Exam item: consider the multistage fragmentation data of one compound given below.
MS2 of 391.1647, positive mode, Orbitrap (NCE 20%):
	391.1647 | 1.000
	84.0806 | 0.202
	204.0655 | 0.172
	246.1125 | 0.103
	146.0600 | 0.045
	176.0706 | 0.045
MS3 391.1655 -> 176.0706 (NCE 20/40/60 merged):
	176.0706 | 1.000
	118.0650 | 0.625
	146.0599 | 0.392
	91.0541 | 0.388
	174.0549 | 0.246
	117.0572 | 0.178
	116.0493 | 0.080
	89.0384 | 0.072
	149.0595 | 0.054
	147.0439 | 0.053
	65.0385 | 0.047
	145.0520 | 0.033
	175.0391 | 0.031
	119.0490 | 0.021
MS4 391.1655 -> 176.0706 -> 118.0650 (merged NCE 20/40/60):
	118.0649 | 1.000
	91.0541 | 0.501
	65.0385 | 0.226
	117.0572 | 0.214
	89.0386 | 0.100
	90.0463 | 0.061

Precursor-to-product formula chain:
C23H23N2O4+ -(C13H13NO2)-> C10H10NO2+ -(C2H2O2)-> C8H8N+
Selected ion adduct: [M+H]+
Which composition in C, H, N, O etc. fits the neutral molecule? C23H22N2O4
Candidate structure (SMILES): O=C(Cc1ccc2c(c1)OCO2)N1CCC(Oc2cccc3cccnc23)CC1
